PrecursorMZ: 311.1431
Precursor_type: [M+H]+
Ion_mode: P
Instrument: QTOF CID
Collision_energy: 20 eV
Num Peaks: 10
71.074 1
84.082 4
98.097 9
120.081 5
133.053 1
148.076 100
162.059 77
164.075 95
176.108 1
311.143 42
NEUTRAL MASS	310.1351
FRAGMENTS	164.075 C6H14NO2S+, 162.059 C6H12NO2S+, 148.076 C9H10NO+
FORMULA	C15H22N2O3S
SMILES	Cc1ccc2c(c1)OCCN2S(=O)(=O)CCN1CCCC1
NAME	7-methyl-4-[2-(pyrrolidin-1-yl)ethanesulfonyl]-3,4-dihydro-2H-1,4-benzoxazine
